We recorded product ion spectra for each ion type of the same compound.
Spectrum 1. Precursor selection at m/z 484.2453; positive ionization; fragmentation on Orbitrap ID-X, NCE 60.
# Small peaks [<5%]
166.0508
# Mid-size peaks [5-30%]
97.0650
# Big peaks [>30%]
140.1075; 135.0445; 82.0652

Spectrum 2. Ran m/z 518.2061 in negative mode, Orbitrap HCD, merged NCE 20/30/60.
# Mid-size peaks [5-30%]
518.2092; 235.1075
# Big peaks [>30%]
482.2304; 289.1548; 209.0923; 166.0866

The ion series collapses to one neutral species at 483.2380 from 484.2453 as [M+H]+, 483.2367 from 518.2061 as [M+Cl]-.
Formula	C26H33N3O6
Fragments	from the [M+Cl]- precursor, 482.2304 C26H32N3O6-, 289.1548 C16H21N2O3-, 209.0923 C10H13N2O3-, 166.0866 C9H12NO2-
Smiles	CCOC(=O)c1c(C)[nH]c(C(=O)N2CCC(C(C)C(=O)NCc3ccc4c(c3)OCO4)CC2)c1C
